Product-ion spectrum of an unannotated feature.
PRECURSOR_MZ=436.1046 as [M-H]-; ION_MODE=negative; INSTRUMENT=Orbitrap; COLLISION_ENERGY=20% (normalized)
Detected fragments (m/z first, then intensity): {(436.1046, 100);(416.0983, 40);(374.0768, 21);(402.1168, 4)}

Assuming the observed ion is [M-H]-, M is 436.1046 + 1.0073 = 437.1119 Da.
5 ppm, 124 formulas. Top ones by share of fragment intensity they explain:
C14H19ClF3N9S -1.4 ppm, 100%
C12H22ClF2N5O8 -1.4 ppm, 94%
C15H17FN9O4P -1.5 ppm, 94%
C19H18F3N5O2S -3.3 ppm, 100%
Candidates C19H18F3N5O2S and C14H19ClF3N9S explain the spectrum equally; C19H18F3N5O2S is correct (-3.3 ppm, RDBE 12).
Fragment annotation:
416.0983 C19H16F2N5O2S-, loss of hydrogen fluoride (FH)
402.1168 C19H15F3N5O2-, loss of hydrogen sulfide (H2S)
374.0768 C18H14F2N3O2S-, loss of CH3FN2
Fragment-to-structure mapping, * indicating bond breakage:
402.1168 *CC1C(C)OCC1(N=C(*)N)c1cc(NC(=O)c2cnc(C(F)F)cn2)ccc1F
The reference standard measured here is Elenbecestat, C19H18F3N5O2S, CC1OCC2(c3cc(NC(=O)c4cnc(C(F)F)cn4)ccc3F)N=C(N)SCC12.
Any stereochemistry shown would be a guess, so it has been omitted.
